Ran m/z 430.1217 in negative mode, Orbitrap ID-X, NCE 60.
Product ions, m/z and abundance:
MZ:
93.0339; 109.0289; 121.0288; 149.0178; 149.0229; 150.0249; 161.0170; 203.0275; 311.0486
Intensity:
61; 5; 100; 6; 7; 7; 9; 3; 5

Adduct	[M-H]-
Neutral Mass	431.1304
Precursor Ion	C24H20N3O3S-
Fragments	161.0170 C8H5N2S-; 150.0249 C7H6N2S-; 149.0178 C7H5N2S-; 121.0288 C7H5O2-; 93.0339 C6H5O-
Formula	C24H21N3O3S
Rdbe	16
Groups	amide; tertiary amine; nitrile; benzene ring; thiophene
Smiles	N#Cc1c(NC(=O)C2COc3ccccc3O2)sc2c1CCN(Cc1ccccc1)C2
